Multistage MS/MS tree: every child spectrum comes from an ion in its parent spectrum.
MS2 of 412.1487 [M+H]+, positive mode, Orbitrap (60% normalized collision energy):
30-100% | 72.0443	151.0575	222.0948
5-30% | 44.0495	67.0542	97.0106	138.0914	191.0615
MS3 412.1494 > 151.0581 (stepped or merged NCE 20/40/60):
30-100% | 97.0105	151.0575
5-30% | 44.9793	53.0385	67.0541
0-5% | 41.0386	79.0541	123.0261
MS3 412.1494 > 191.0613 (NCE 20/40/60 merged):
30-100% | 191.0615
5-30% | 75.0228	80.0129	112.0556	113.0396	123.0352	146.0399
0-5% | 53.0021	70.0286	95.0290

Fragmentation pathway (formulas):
C22H23FN3O2S+ -(C13H12FN3O2)-> C9H11S+
C22H23FN3O2S+ -(C12H15NOS)-> C10H8FN2O+
1. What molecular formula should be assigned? C22H22FN3O2S
2. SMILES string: O=C(NCCOc1ccc(-c2ccc(F)cc2)nn1)C1(c2cccs2)CCCC1
